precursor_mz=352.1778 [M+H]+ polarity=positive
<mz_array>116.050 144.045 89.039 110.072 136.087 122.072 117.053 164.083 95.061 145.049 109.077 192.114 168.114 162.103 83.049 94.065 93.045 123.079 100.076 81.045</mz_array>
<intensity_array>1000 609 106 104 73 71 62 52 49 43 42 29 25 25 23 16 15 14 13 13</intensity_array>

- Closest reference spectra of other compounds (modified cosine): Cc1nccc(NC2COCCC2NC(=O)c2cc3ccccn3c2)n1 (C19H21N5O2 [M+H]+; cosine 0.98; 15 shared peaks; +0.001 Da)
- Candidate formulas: C19H21N5O2 (+2.8 ppm), C15H26FNO7 (+3.4 ppm), C16H25ClF3N3 (+4.6 ppm); 38 CHNOPSFCl formulas within 10 ppm
- What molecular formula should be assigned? C19H21N5O2
- Candidate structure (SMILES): Cc1nccc(NC2COCCC2NC(=O)c2ccc3cc[nH]c3c2)n1
- What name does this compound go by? N-[(3S,4S)-3-[(2-methylpyrimidin-4-yl)amino]oxan-4-yl]-1H-indole-6-carboxamide
- Instrument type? Bruker timsTOF Pro 2
- CE: 60 eV
- Collision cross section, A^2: 192.6
